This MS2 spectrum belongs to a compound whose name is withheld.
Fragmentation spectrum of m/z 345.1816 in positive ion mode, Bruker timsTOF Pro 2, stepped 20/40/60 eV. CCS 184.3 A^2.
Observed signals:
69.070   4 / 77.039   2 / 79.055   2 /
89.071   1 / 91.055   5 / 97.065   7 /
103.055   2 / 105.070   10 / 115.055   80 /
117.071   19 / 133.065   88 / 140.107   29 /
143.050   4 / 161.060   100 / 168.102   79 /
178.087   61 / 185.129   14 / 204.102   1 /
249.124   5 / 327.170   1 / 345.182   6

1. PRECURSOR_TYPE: [M+H]+
2. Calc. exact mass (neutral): 344.1736
3. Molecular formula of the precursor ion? C19H25N2O4+
4. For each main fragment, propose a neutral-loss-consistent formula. 185.129 C9H17N2O2+, 178.087 C10H12NO2+, 168.102 C9H14NO2+, 161.060 C10H9O2+, 140.107 C8H14NO+, 133.065 C9H9O+, 117.071 C9H9+, 115.055 C9H7+
5. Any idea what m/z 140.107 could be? C8H14NO+
6. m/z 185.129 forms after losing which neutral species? C10H8O2
7. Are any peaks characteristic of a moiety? 91.055 = benzyl/tropylium
8. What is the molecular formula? C19H24N2O4
9. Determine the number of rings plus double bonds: 9
10. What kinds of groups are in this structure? carboxylic acid; amide; benzene ring
11. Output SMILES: CC(NC(=O)C1CCCC1)C(=O)NC1CC(C(=O)O)c2ccccc21
